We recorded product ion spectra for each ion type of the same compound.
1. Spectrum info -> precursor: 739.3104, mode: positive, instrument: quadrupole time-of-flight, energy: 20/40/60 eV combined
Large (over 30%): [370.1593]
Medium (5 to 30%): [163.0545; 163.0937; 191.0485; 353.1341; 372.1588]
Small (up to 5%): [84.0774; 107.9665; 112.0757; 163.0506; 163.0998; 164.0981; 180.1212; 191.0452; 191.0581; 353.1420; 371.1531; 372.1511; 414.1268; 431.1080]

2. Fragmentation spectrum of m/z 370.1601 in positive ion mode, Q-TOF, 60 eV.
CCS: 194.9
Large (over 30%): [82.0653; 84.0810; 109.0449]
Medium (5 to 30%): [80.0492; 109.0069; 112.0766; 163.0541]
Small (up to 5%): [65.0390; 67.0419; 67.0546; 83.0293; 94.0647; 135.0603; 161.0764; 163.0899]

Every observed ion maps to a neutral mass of 369.1516 from 739.3104 as [2M+H]+, 369.1528 from 370.1601 as [M+H]+.
- Provide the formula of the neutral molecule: C17H24FN3O3S
- Give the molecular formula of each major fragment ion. from the [M+H]+ precursor, 109.0449 C7H6F+, 109.0069 CH5N2O2S+, 84.0810 C5H10N+, 82.0653 C5H8N+, 80.0492 C5H6N+
- What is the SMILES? NS(=O)(=O)N1CCC(C(=O)NC2CCC(c3ccc(F)cc3)C2)CC1
